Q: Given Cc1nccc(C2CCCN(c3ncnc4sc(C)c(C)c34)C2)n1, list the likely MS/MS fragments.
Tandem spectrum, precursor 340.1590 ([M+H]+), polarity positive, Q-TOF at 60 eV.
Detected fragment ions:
120.082 (196, C8H10N+), 131.061 (124, C8H7N2+), 132.070 (221), 135.092 (331, C8H11N2+), 138.038 (116), 145.077 (999, C9H9N2+), 146.084 (922, C9H10N2+), 161.108 (258, C10H13N2+), 163.033 (508, C8H7N2S+), 165.049 (137, C8H9N2S+), 192.061 (232, C9H10N3S+), 218.076 (217, C11H12N3S+)
CCS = 176.9
